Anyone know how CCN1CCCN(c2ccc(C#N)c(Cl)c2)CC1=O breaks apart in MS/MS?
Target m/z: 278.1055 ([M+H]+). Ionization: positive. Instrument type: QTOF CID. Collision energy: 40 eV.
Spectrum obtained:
**S over 30%** 179.0375 [C9H8ClN2+]
**M 5 to 30%** 143.0610 [C9H7N2+] 144.0685 [C9H8N2+] 164.0129
**W up to 5%** 72.0820 [C4H10N+] 116.0502 [C8H6N+] 117.0575 [C8H7N+] 163.0064 [C8H4ClN2+]
Collision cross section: 169.9
